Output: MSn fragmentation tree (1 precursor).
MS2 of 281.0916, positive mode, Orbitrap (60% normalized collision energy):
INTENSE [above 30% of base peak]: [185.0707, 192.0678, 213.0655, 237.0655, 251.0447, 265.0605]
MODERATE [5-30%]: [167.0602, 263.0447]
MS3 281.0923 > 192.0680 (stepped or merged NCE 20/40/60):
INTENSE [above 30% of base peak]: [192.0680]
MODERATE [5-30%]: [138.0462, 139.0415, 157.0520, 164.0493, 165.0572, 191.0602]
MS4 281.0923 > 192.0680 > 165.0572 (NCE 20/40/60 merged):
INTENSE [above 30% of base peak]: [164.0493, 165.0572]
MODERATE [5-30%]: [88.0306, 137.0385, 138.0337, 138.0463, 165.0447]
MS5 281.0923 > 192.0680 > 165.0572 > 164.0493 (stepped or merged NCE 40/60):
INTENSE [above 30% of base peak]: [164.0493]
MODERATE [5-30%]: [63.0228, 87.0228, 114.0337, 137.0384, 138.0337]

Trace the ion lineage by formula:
C16H13N2O3+ -(C3H5O3)-> C13H8N2+ -(CHN)-> C12H7N+ -(H)-> C12H6N+
Note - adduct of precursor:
[M+H]+
Top-ranked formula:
C16H12N2O3
Candidate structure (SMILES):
COc1c(OC)c2nccc3c4ccccc4n(c1=O)c23
Proper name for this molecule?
4,5-DIMETHOXYCANTHIN-6-ONE
